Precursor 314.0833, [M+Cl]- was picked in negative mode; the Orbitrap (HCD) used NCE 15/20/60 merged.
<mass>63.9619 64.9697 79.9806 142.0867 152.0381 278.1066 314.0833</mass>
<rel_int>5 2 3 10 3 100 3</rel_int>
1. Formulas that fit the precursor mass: C14H18ClN3O (+0.2 ppm), C11H21NO5S (-0.5 ppm), C7H17F4N5S (-0.6 ppm); 10 CHNOPSFCl formulas within 5 ppm
2. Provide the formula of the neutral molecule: C11H21NO5S
3. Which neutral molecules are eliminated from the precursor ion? ClH (hydrogen chloride) to 278.1066
4. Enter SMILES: OC(=O)C1CCC(NS(=O)(=O)C(C)COC)CC1
